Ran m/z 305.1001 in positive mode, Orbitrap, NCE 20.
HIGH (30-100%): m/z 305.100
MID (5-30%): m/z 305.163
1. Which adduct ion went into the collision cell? [M+Na]+
2. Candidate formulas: C15H22OS2 (-1.2 ppm), C14H18O6 (+1.9 ppm), C7H16ClFN8O (-3.8 ppm), C9H19ClN4O4 (+5.0 ppm); 13 CHNOPSFCl formulas within 5 ppm
3. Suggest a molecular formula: C14H18O6
